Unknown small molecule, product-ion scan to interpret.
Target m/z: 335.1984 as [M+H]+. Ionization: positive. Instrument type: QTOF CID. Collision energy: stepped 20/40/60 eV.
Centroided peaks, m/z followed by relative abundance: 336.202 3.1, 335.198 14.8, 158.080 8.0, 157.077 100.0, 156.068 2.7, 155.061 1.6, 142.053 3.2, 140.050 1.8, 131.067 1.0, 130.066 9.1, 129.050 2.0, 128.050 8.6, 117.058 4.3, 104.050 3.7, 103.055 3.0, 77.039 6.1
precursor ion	C19H23N6+
fragments	157.077 C10H9N2+; 128.050 C9H6N+; 77.039 C6H5+
formula	C19H22N6
groups	secondary amine; aniline nitrogen; benzene ring; piperidine; pyrazole
smiles	c1ccc(-n2cc(CNC3CCCN(c4cccnn4)C3)cn2)cc1
